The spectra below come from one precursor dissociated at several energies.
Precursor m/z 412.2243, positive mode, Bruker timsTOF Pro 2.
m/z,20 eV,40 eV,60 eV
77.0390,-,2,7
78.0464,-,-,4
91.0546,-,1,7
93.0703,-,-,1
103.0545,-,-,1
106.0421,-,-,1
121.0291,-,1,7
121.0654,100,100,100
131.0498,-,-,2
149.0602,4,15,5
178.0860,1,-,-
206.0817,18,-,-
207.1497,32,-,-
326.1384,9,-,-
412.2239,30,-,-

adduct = [M+H]+
fragments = 207.1497 C12H19N2O+; 206.0817 C11H12NO3+; 149.0602 C9H9O2+; 121.0654 C8H9O+
formula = C23H29N3O4
smiles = CCOc1ccccc1C(=O)NCC(=O)N1CCN(Cc2ccc(OC)cc2)CC1
name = 2-ethoxy-N-(2-{4-[(4-methoxyphenyl)methyl]piperazin-1-yl}-2-oxoethyl)benzamide
